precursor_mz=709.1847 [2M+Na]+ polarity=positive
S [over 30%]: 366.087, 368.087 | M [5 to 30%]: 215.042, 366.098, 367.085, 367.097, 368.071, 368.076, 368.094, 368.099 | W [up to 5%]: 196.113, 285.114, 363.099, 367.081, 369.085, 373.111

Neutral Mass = 343.0975
Formula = C19H18ClNO3
Groups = carboxylic acid; amide; benzene ring; piperidine; aryl chloride
Smiles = O=C(O)c1ccccc1C1CCN(C(=O)c2ccc(Cl)cc2)CC1
Instrument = Bruker timsTOF Pro 2
Collision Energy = 60 eV
Ccs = 259.7
